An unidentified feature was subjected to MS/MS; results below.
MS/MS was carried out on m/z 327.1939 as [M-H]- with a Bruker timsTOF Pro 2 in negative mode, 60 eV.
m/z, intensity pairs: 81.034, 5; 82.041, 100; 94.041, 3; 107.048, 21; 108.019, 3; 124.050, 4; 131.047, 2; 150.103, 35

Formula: C17H24N6O
Smiles: CCCCc1cc(N2CCC(n3ccc(NC(C)=O)n3)C2)ncn1
Name: N-{1-[1-(6-butylpyrimidin-4-yl)pyrrolidin-3-yl]-1H-pyrazol-3-yl}acetamide
